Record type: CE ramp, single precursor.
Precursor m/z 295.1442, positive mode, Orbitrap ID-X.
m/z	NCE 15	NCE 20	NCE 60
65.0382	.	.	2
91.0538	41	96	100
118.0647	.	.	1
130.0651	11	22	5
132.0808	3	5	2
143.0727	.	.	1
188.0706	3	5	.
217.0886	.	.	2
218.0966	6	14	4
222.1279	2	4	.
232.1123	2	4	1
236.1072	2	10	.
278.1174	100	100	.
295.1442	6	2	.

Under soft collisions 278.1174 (C18H16NO2+) leads; under hard collisions 91.0538 (C7H7+) leads.
ADDUCT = [M+H]+
FRAGMENTS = 278.1174 C18H16NO2+, 130.0651 C9H8N+, 91.0538 C7H7+
FORMULA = C18H18N2O2
SMILES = NC(Cc1c[nH]c2ccccc12)C(=O)OCc1ccccc1
NAME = L-Tryptophan benzyl ester
